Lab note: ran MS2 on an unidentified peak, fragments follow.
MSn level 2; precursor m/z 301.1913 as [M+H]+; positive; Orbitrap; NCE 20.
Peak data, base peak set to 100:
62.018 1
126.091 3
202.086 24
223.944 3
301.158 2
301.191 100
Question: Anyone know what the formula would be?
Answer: C18H24N2O2
Question: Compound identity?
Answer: 5-(AZEPANE-1-CARBONYL)-1-PROPYL-2,3-DIHYDRO-1H-INDOL-2-ONE
Question: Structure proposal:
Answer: CCCN1C(=O)Cc2cc(C(=O)N3CCCCCC3)ccc21
